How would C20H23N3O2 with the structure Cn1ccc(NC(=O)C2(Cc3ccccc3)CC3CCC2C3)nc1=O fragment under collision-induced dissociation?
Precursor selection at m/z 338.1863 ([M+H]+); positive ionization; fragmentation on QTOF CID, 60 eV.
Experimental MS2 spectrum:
Major | 117.070	91.055
Moderate | 143.086	129.070	128.063	115.055	105.070	81.071	79.055	77.039	67.055
Minor | 127.055
CCS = 180.3
